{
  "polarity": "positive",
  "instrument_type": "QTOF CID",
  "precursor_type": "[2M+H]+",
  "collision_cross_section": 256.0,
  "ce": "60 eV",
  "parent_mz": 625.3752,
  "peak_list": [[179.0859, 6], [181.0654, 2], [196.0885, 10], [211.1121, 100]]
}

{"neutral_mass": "312.1838", "formula": "C19H24N2O2", "smiles": "COc1ccccc1-c1ccc(C(C)NC(=O)C(C)(C)N)cc1"}
